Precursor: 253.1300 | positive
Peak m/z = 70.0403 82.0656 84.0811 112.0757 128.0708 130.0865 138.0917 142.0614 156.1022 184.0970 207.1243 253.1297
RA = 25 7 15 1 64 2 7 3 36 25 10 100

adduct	[M+H]+
neutral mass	252.1222
formula	C11H16N4O3
precursor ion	C11H17N4O3+
fragments	207.1243 C10H15N4O+; 184.0970 C9H14NO3+; 156.1022 C8H14NO2+; 138.0917 C8H12NO+; 128.0708 C6H10NO2+; 84.0811 C5H10N+; 82.0656 C5H8N+; 70.0403 C2H4N3+
diagnostic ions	84.0811 = tetrahydropyridinium (piperidine type)
smiles	C1CCC(C(=O)O)N(C(=O)C(C)n2cncn2)C1
instrument	Bruker timsTOF Pro 2
collision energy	20 eV
